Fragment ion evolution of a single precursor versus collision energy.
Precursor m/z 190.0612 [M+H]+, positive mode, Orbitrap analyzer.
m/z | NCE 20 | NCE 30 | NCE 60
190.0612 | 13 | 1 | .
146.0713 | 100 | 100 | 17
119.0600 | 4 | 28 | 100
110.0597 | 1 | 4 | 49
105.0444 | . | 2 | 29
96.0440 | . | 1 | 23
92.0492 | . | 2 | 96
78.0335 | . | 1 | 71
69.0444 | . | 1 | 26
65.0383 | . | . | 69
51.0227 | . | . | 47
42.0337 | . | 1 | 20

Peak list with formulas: 146.0713 C8H8N3+; 96.0440 C5H6NO+; 78.0335 C5H4N+; 69.0444 C3H5N2+. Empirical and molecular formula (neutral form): C9H7N3O2. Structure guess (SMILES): O=C(O)c1ccc(-n2ccnc2)cn1.
